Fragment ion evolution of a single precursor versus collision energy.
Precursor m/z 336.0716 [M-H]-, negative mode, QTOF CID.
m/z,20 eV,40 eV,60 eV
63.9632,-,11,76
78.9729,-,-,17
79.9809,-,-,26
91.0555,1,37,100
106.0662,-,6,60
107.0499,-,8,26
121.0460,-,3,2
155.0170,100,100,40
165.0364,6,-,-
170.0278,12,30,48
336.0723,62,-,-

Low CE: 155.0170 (C7H7O2S-) most intense. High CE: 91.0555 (C7H7-) most intense.
Formula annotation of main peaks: 170.0278 C7H8NO2S-, 155.0170 C7H7O2S-, 91.0555 C7H7-, 79.9809 H2NO2S-, 78.9729 HNO2S-, 63.9632 O2S-
Top-ranked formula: C16H16FNO4S
Q: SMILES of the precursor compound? Cc1ccc(S(=O)(=O)NC(Cc2ccc(F)cc2)C(=O)O)cc1
